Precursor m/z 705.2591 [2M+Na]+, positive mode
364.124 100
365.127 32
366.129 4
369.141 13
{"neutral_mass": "341.1340", "formula": "C19H17F2N3O", "fragments": "364.124 C19H17F2N3NaO+", "instrument": "Bruker timsTOF Pro 2", "collision_energy": "20/40/60 eV combined", "ccs": "264.1"}
